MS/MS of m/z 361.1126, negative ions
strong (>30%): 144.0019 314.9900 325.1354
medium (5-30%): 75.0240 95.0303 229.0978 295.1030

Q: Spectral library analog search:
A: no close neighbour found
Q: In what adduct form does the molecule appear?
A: [M+Cl]-
Q: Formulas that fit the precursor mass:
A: C19H19FN2O2 (+0.4 ppm), C11H23FN4O4S (+2.4 ppm), C22H18N2O (+3.9 ppm); 21 CHNOPSFCl formulas within 5 ppm
Q: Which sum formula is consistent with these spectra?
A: C19H19FN2O2
Q: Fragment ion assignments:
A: 325.1354 C19H18FN2O2-, 229.0978 C13H13N2O2-, 95.0303 C6H4F-, 75.0240 C6H3-
Q: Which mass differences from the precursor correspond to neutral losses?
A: ClH (hydrogen chloride) to 325.1354
Q: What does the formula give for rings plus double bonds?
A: 11
Q: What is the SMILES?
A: O=C(Nc1ccc(CC(=O)N2CCCC2)cc1)c1cccc(F)c1
Q: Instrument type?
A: Orbitrap ID-X, MSn scans merged into one pseudo-MS2
Q: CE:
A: stepped or merged NCE 15/20/40/60
